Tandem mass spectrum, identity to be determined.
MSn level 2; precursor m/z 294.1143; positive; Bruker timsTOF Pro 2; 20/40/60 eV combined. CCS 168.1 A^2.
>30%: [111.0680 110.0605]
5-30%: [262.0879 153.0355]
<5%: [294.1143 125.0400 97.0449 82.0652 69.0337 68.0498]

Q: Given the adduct [M+H]+, what is the neutral mass? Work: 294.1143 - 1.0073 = 293.1070 Da.
Formula: C15H16FNO4, +2.3 ppm, RDBE 8 (one of 29 candidates at 10 ppm).
Fragment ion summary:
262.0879 C14H13FNO3+, loss of methanol (CH4O)
153.0355 C8H6FO2+, loss of C7H11NO2
111.0680 C6H9NO+, loss of C9H8FO3
110.0605 C6H8NO+, loss of C9H9FO3
68.0498 C4H6N+, loss of C11H11FO4
Suggested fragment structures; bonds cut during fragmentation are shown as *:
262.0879 *C(=O)c1cc(F)c(C)c(OCc2nc(C)c(C)o2)c1
111.0680 *Cc1nc(C)c(C)o1
110.0605 *Cc1nc(C)c(C)o1
Solution: methyl 3-[(4,5-dimethyl-1,3-oxazol-2-yl)methoxy]-5-fluoro-4-methylbenzoate (C15H16FNO4), SMILES COC(=O)c1cc(F)c(C)c(OCc2nc(C)c(C)o2)c1.
